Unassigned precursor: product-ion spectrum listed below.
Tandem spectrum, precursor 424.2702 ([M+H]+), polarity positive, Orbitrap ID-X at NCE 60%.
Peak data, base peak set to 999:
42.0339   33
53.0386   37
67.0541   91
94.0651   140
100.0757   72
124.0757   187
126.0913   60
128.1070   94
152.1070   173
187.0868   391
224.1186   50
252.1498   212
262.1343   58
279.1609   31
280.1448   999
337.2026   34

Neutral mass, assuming [M+H]+: 424.2702 - 1.0073 = 423.2629 Da.
There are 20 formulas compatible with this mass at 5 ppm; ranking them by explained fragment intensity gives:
C24H33N5O2 -1.2 ppm, 100%
C15H35FN9O2P -1.4 ppm, 100%
C16H35ClFN9O -1.9 ppm, 87%
C16H37N7O4S +0.4 ppm, 75%
Coverage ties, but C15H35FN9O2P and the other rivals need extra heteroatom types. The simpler C24H33N5O2 is right (-1.2 ppm; RDBE 11).
Top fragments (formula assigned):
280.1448 C17H18N3O+, loss of C7H16N2O
252.1498 C16H18N3+, loss of C8H16N2O2
152.1070 C9H14NO+, loss of C15H20N4O
128.1070 C7H14NO+, loss of C17H20N4O
124.0757 C7H10NO+, loss of C17H24N4O
94.0651 C6H8N+, loss of C18H26N4O2
67.0541 C5H7+, loss of C19H27N5O2
Observed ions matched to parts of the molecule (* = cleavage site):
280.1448 *C(=O)C1CCCN(c2ccc(-c3ccc(C)cc3)nn2)C1
252.1498 *C1CCCN(c2ccc(-c3ccc(C)cc3)nn2)C1
128.1070 *CCCN1CCOCC1
Taken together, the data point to 1-[6-(4-METHYLPHENYL)PYRIDAZIN-3-YL]-N-[3-(MORPHOLIN-4-YL)PROPYL]PIPERIDINE-3-CARBOXAMIDE (C24H33N5O2; Cc1ccc(-c2ccc(N3CCCC(C(=O)NCCCN4CCOCC4)C3)nn2)cc1).
